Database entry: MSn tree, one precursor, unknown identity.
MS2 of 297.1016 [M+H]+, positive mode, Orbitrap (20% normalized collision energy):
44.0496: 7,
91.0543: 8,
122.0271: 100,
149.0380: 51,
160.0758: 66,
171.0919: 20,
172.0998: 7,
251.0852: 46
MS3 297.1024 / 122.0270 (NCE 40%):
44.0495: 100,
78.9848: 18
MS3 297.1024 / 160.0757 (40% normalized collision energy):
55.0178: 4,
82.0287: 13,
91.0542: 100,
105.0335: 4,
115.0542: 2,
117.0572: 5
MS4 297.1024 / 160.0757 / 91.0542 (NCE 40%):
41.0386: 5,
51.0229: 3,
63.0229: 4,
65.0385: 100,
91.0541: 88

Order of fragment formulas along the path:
C12H17N4O3S+, minus C9H9N3O gives C3H8NO2S+
formula: C12H16N4O3S
smiles: CS(=O)(=O)NCCn1cc(C(O)c2ccccc2)nn1
